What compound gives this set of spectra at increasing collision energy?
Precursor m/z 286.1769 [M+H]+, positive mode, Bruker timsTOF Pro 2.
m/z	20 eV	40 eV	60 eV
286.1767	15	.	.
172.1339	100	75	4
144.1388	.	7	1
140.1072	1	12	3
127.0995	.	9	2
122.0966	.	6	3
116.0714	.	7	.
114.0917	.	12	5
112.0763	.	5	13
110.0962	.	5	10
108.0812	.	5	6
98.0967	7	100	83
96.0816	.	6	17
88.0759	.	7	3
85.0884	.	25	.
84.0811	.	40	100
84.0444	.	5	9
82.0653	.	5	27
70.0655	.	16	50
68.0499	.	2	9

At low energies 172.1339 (C9H18NO2+) dominates the spectrum; 84.0811 (C5H10N+) does so at high energies.
Q: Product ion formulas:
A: 172.1339 C9H18NO2+; 140.1072 C8H14NO+; 114.0917 C6H12NO+; 112.0763 C6H10NO+; 98.0967 C6H12N+; 96.0816 C6H10N+; 85.0884 C5H11N+; 84.0811 C5H10N+
Q: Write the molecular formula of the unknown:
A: C13H23N3O4
Q: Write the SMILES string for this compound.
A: COCc1nc(CN2CC(COC)OC(C)(C)C2)no1
